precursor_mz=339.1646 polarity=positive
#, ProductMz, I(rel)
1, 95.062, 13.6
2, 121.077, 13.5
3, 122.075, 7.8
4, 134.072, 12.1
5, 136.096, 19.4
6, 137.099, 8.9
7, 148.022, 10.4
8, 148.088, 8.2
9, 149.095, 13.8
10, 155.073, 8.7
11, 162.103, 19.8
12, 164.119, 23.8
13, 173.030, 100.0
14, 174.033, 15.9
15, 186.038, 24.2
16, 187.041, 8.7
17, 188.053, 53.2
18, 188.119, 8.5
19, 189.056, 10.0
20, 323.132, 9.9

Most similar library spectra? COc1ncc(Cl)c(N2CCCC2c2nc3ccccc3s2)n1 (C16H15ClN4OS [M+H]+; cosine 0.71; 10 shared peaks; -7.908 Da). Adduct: [M+H]+. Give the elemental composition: C19H22N4S. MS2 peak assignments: 188.053 C11H10NS+; 186.038 C11H8NS+; 173.030 C10H7NS+. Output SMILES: CC(C)(C)c1nccc(N2CCCC2c2nc3ccccc3s2)n1. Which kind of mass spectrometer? Bruker timsTOF Pro 2. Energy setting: 60 eV. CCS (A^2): 179.4.
